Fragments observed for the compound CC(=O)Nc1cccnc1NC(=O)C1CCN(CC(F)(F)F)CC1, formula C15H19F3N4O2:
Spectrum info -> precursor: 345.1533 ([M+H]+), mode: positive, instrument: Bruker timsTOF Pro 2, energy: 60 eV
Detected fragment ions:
Tall [>30%]: 93.0579; 106.0659; 107.0735; 110.0218 [C3H3F3N+]; 110.0721; 112.0374 [C3H5F3N+]; 138.0532 [C5H7F3N+]; 166.0844 [C7H11F3N+]; 176.0687 [C8H9F3N+]. Medium [5-30%]: 83.0111 [C2H2F3+]; 92.0315 [C3H4F2N+]; 156.0622 [C8H8F2N+].
Ion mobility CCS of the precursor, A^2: 175.8
